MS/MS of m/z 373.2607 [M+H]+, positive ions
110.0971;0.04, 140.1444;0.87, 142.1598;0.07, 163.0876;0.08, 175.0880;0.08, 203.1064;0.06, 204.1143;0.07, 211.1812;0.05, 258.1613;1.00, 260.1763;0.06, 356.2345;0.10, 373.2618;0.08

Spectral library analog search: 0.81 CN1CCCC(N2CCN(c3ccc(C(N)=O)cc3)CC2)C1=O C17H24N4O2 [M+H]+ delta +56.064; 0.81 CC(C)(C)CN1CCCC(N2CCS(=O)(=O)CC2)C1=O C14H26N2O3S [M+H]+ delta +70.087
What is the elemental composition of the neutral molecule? C21H32N4O2
Write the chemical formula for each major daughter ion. 356.2345 C21H30N3O2+, 258.1613 C15H20N3O+, 140.1444 C9H18N+
Write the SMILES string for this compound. CC(C)(C)CN1CCCC(N2CCN(c3ccc(C(N)=O)cc3)CC2)C1=O
MS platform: Bruker timsTOF Pro 2
Collision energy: 40 eV
CCS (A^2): 201.8
